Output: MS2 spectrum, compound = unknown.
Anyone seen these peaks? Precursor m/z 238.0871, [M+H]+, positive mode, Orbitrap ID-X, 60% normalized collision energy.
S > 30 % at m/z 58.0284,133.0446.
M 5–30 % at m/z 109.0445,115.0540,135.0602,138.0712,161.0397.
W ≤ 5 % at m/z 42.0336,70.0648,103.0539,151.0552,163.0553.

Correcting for [M+H]+, the parent compound comes out at 238.0871 - 1.0073 = 237.0798 Da.
For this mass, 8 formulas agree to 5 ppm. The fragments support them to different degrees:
C12H12FNO3 -1.3 ppm, 100%
C7H13ClFN5O +2.4 ppm, 55%
C6H13FN5O2P +3.1 ppm, 96%
Formula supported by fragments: C12H12FNO3, -1.3 ppm, RDBE 7.
Major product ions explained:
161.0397 C10H6FO+, loss of C2H7NO2
138.0712 C8H9FN+, loss of C4H4O3
135.0602 C9H8F+, loss of C3H5NO3
133.0446 C9H6F+, loss of C3H7NO3
115.0540 C9H7+, loss of C3H6FNO3
109.0445 C7H6F+, loss of C5H7NO3; fluorobenzyl
58.0284 C2H4NO+, loss of C10H9FO2
Taken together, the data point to CN1C(=O)CC(C(=O)O)C1c1ccc(F)cc1 (C12H12FNO3).
